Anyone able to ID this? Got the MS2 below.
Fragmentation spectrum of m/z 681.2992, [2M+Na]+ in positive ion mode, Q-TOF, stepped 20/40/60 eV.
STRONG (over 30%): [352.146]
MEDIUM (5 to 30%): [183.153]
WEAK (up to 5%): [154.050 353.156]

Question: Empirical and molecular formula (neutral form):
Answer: C18H23N3OS
Question: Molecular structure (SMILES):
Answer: CC(NC(=O)c1cccc(CN(C)C)c1)c1csc(C2CC2)n1
